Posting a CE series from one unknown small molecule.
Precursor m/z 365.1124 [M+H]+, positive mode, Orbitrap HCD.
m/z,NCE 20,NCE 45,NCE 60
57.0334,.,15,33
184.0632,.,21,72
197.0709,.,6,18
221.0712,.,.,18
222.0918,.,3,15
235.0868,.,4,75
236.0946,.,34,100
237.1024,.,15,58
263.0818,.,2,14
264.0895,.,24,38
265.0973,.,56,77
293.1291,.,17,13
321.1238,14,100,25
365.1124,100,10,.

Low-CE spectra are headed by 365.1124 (C20H17N2O5+); high-CE spectra are headed by 236.0946 (C15H12N2O+).
Formula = C20H16N2O5
Class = Alkaloids and derivatives / Camptothecins
Smiles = C1c2cc3c(O)cccc3nc2-c2cc3c(c(=O)n21)COC(=O)C3(O)CC
Name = 10-Hydroxycamptothecin
